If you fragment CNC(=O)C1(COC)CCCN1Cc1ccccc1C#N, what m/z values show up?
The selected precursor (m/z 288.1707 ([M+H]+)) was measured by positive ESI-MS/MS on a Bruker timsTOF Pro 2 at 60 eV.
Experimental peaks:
strong (>30%): 89.0387 [C7H5+] 116.0496 [C8H6N+]
weak (<5%): 98.0603 [C5H8NO+] 169.0778 [C11H9N2+]
Collision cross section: 166.3
